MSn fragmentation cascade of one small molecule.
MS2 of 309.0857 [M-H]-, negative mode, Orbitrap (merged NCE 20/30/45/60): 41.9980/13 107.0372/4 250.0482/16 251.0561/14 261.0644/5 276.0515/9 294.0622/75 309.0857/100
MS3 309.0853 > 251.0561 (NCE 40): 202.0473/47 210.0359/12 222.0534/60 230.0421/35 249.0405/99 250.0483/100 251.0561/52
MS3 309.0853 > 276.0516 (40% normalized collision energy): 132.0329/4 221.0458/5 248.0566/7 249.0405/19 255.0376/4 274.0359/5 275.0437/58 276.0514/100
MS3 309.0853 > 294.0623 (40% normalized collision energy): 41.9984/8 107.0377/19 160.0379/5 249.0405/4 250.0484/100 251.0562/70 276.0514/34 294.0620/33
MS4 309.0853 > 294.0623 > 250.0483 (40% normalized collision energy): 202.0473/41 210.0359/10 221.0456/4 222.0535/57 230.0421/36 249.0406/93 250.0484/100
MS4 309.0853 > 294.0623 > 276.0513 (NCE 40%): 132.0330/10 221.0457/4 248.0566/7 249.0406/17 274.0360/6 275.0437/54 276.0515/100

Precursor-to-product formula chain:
C15H12F3N2O2- -(C2H4NO)-> C13H8F3NO-
C15H12F3N2O2- -(CH5O)-> C14H7F3N2O-
C15H12F3N2O2- -(CH3)-> C14H9F3N2O2- -(CH2NO)-> C13H7F3NO-
C15H12F3N2O2- -(CH3)-> C14H9F3N2O2- -(H2O)-> C14H7F3N2O-
FORMULA	C15H13F3N2O2
SMILES	COc1ccc(Nc2cccc(C(F)(F)F)c2)c(C(N)=O)c1
